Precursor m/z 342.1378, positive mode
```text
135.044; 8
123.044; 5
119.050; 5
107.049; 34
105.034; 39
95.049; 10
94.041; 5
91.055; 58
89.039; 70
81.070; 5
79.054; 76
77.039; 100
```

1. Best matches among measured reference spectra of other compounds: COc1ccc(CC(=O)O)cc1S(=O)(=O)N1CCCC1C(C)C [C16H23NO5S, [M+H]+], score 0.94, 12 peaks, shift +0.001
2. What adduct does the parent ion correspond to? [M+H]+
3. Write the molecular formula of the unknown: C16H23NO5S
4. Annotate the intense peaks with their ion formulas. 105.034 C7H5O+; 91.055 C7H7+; 89.039 C7H5+; 79.054 C6H7+; 77.039 C6H5+
5. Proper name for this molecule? 2-(4-methoxy-3-{[(2-methylcyclopentyl)methyl]sulfamoyl}phenyl)acetic acid
6. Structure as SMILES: COc1ccc(CC(=O)O)cc1S(=O)(=O)NCC1CCCC1C
7. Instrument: Bruker timsTOF Pro 2
8. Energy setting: 60 eV
9. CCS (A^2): 180.1
